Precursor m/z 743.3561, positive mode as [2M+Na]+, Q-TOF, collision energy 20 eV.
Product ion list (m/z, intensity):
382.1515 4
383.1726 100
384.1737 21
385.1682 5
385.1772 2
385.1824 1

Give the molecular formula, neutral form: C15H28N4O4S.
